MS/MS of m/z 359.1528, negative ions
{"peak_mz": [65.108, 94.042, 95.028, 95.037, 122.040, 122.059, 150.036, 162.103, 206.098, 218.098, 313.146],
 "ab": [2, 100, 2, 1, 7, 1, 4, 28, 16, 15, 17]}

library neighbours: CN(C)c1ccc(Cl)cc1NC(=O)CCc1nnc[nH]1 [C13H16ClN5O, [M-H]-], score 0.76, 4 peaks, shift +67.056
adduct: [M+HCOO]-
candidate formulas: C17H19FN4O (+1.0 ppm), C11H21F3N4O3 (-6.3 ppm), C12H22N6O2S (+6.7 ppm); 34 CHNOPSFCl formulas within 10 ppm
formula: C17H19FN4O
smiles: n1ccnc(N2CCC(C(=O)NCc3cccc(F)c3)CC2)c1
name: N-[(3-fluorophenyl)methyl]-1-(pyrazin-2-yl)piperidine-4-carboxamide
instrument: Bruker timsTOF Pro 2
collision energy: 40 eV
ccs: 190.9
